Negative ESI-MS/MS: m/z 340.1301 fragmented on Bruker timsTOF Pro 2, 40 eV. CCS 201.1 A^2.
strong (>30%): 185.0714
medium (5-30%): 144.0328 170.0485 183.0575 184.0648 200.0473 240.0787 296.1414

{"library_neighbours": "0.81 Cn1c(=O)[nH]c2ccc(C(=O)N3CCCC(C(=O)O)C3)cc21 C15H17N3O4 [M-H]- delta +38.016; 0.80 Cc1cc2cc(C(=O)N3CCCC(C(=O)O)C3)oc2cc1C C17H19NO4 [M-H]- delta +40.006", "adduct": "[M-H]-", "candidate_formulas": "C18H19N3O4 (-0.5 ppm), C9H21FN7O4P (-0.9 ppm), C15H23ClF3NO2 (+1.3 ppm), C10H21ClF5N5 (-9.3 ppm); 59 CHNOPSFCl formulas within 10 ppm", "formula": "C18H19N3O4", "groups": "carboxylic acid, amide, benzene ring, piperidine", "smiles": "C1(c2noc(-c3ccc(C(=O)N4CCCC(C(=O)O)C4)cc3)n2)CC1"}
